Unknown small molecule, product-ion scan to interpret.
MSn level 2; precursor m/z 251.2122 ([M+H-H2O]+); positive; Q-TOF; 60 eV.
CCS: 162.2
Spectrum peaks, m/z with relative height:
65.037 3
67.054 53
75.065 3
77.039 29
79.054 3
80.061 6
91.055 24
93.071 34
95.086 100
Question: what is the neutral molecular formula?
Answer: C15H28N2O2
Question: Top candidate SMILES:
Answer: CC(NC(=O)N(C)CC1CCCCC1O)C1CCC1
